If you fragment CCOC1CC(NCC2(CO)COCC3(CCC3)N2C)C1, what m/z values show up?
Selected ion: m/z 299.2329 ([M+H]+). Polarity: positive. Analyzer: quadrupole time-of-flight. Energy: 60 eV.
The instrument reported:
strong: 98.097,96.081
medium: 110.098,77.039,84.081,112.113,70.066,100.076,94.066,82.065,81.070,83.073
CCS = 170.1
